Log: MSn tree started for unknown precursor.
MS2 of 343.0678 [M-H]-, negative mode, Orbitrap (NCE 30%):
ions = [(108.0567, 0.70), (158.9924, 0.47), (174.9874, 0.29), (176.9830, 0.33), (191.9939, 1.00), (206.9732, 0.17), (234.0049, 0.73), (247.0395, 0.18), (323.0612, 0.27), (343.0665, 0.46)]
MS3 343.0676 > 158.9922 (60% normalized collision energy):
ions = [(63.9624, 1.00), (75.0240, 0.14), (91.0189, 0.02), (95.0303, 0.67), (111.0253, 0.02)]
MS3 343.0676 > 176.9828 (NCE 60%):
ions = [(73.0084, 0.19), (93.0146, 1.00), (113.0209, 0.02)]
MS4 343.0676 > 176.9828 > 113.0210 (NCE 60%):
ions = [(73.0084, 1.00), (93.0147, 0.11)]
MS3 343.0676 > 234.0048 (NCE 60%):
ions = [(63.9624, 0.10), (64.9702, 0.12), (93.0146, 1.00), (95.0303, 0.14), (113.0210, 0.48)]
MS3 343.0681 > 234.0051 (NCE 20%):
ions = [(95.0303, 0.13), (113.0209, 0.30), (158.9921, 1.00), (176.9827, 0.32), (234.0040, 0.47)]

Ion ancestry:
C13H13F2N4O3S- -(C7H9FN4O)-> C6H4FO2S-
C13H13F2N4O3S- -(C7H10N4O)-> C6H3F2O2S- -(O2S)-> C6H3F2-
C13H13F2N4O3S- -(C5H7N3)-> C8H6F2NO3S-
C13H13F2N4O3S- -(C5H7N3)-> C8H6F2NO3S-
1. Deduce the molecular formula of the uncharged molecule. C13H14F2N4O3S
2. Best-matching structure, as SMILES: O=S(=O)(NCC1CCC(c2ncn[nH]2)O1)c1ccc(F)cc1F
